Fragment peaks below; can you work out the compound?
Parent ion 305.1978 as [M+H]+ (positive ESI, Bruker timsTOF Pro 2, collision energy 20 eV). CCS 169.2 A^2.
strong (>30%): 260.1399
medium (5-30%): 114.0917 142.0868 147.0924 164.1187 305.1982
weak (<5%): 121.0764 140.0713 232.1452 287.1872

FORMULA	C16H24N4O2
SMILES	C(C)NC(=O)CCCC(=O)N1CCN(c2ccccn2)CC1
